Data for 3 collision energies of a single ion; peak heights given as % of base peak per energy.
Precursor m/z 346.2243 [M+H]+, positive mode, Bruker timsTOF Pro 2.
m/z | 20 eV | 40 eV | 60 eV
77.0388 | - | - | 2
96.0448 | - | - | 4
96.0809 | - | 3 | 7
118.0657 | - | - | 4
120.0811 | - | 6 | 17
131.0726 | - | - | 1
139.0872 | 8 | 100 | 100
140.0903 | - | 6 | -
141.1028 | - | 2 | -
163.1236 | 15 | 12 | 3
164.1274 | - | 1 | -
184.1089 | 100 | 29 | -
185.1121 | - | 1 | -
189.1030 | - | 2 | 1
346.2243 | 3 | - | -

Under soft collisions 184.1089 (C8H14N3O2+) leads; under hard collisions 139.0872 (C7H11N2O+) leads.
FORMULA: C18H27N5O2
SMILES: NC(=O)CN1CCC(NC(=O)N2CCN(c3ccccc3)CC2)CC1
NAME: N-[1-(carbamoylmethyl)piperidin-4-yl]-4-phenylpiperazine-1-carboxamide
